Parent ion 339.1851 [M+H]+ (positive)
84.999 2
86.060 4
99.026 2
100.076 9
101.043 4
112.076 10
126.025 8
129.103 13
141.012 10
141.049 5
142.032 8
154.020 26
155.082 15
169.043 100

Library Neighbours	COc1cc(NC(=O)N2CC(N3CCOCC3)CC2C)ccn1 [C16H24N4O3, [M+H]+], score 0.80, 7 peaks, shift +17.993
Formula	C16H26N4O2S
Diagnostic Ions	100.076 = methylene-morpholinium
Smiles	C1C(N2CCOCC2)CN(C(=O)Nc2nc(CC)c(C)s2)C1C
Name	N-(4-ethyl-5-methyl-1,3-thiazol-2-yl)-2-methyl-4-(morpholin-4-yl)pyrrolidine-1-carboxamide
Instrument	Bruker timsTOF Pro 2
Collision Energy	60 eV
Ccs	264.6
